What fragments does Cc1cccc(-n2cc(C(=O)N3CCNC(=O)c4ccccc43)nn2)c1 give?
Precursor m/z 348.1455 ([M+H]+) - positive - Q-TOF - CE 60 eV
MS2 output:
• 77.0394:21 C6H5+
• 91.0551:100 C7H7+
• 103.0548:25 C8H7+
• 104.0499:10 C7H6N+
• 116.0498:12 C8H6N+
• 117.0579:65 C8H7N+
• 118.0655:30 C8H8N+
• 128.0500:9 C9H6N+
• 130.0657:48 C9H8N+
• 132.0814:21 C9H10N+
• 144.0451:19 C9H6NO+
• 145.0768:11 C9H9N2+
• 146.0610:9 C9H8NO+
• 158.0605:16 C10H8NO+
• 203.0810:8
• 204.0812:8
• 206.0906:13
• 231.0920:11
• 232.1005:10
• 233.1082:18
Ion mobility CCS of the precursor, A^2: 181.3
